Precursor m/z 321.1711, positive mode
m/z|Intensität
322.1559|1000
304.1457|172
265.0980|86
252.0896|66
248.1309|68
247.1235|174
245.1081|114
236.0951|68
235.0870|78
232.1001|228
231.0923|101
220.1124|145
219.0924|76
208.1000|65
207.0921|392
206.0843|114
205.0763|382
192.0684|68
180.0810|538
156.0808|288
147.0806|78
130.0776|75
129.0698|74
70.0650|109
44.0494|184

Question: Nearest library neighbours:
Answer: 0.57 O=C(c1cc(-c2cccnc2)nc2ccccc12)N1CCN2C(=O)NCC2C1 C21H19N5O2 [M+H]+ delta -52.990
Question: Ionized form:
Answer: [M+H]+
Question: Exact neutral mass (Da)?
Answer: 320.1637
Question: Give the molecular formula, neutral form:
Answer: C19H20N4O
Question: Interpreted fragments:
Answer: 304.1457 C19H18N3O+; 247.1235 C17H15N2+; 245.1081 C17H13N2+; 232.1001 C16H12N2+; 207.0921 C14H11N2+; 206.0843 C14H10N2+; 205.0763 C14H9N2+; 44.0494 C2H6N+
Question: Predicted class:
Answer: Organoheterocyclic compounds > Piperidines > Phenylpiperidines
Question: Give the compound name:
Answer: Niraparib
Question: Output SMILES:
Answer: C1CNCC(c2ccc(-n3cc4cccc(C(N)=O)c4n3)cc2)C1
Question: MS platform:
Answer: Orbitrap ID-X
Question: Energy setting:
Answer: NCE 60
